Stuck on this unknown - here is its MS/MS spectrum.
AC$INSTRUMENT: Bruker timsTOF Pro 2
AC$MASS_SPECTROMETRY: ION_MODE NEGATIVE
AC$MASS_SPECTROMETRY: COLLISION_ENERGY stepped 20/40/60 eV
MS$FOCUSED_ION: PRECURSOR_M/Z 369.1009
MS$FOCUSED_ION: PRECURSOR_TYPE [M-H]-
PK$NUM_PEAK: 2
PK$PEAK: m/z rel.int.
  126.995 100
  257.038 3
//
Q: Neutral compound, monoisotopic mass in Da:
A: 370.1084
Q: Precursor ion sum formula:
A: C20H18ClN2O3-
Q: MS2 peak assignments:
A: 126.995 C6H4ClO-
Q: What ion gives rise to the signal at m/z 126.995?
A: C6H4ClO-
Q: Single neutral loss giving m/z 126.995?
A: C14H14N2O2
Q: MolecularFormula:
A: C20H19ClN2O3
Q: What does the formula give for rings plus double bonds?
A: 12
Q: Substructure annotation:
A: amide; secondary amine; benzene ring; pyrrolidine; furan; aryl chloride
Q: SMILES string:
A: O=C(NC1CCNC1)c1oc2ccccc2c1COc1ccccc1Cl
